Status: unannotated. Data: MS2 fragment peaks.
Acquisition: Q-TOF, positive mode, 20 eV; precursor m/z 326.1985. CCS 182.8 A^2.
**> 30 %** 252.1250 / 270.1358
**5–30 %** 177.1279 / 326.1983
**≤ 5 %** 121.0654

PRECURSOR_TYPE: [M+H]+. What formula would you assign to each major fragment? 270.1358 C14H16N5O+; 252.1250 C14H14N5+; 177.1279 C12H17O+; 121.0654 C8H9O+. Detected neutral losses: C4H8 (butene) to 270.1358. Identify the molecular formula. C18H23N5O. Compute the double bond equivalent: 10. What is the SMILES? Cn1ncc2c(NCc3cccc(COC(C)(C)C)c3)ncnc21.
